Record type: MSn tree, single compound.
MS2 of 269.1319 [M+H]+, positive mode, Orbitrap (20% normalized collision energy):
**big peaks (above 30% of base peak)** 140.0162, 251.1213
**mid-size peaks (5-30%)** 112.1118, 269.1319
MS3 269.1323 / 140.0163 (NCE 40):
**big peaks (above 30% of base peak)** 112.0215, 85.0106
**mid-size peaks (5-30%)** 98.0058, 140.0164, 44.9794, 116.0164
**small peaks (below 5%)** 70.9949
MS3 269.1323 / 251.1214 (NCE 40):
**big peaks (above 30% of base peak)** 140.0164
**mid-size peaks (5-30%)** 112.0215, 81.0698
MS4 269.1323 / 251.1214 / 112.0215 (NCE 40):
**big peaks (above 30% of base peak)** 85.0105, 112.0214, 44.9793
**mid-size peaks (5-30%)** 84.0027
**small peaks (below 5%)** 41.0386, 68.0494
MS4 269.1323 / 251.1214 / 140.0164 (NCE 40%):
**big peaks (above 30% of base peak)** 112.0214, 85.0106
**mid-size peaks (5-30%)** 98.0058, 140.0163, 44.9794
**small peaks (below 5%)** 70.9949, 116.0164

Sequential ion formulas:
C13H21N2O2S+, minus C7H15NO gives C6H6NOS+
C13H21N2O2S+, minus H2O gives C13H19N2OS+, minus C8H13NO gives C5H6NS+
C13H21N2O2S+, minus H2O gives C13H19N2OS+, minus C7H13N gives C6H6NOS+
Formula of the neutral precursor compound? C13H20N2O2S. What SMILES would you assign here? CN(CC1(O)CCCC1)C(=O)CCc1cscn1.
